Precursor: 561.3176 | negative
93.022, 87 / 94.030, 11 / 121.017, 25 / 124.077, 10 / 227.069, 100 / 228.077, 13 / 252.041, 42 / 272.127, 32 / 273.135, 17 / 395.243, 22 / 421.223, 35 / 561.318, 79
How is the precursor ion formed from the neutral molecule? [M-H]-. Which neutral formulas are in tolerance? C26H50F4N2O2S2 (-0.2 ppm), C23H43F5N6O4 (-3.1 ppm), C31H42N6O4 (-3.3 ppm), C27H53ClF2O5S (-3.8 ppm); 120 CHNOPSFCl formulas within 5 ppm. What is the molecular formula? C31H42N6O4. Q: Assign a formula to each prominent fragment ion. 421.223 C24H29N4O3-; 252.041 C13H6N3O3-; 93.022 C5H3NO-. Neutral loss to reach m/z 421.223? C7H12N2O. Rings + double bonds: 14. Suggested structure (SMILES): CCN1C(C)(C)CC(Oc2ccc(C(=O)Nc3ccc(NC(=O)Nc4cc(C(C)(C)C)on4)cc3)nc2)CC1(C)C. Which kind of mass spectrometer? Orbitrap ID-X, MSn scans merged into one pseudo-MS2. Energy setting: NCE 20/40/45/60 merged.
